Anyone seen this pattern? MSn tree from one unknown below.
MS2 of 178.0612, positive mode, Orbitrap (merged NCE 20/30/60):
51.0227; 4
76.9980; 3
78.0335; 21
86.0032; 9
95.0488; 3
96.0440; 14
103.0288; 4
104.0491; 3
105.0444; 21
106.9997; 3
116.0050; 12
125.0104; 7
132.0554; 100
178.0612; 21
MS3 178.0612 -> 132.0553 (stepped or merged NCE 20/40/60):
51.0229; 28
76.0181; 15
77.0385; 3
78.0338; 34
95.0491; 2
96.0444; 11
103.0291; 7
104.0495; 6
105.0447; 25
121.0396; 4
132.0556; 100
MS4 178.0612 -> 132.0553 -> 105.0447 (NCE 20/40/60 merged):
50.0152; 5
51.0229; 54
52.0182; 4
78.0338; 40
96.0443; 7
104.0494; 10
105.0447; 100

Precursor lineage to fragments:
C8H8N3O2+ -(CH2O2)-> C7H6N3+ -(CHN)-> C6H5N2+
ADDUCT	[M+H]+
FORMULA	C8H7N3O2
SMILES	O=C(O)Cn1ncc2cccnc21
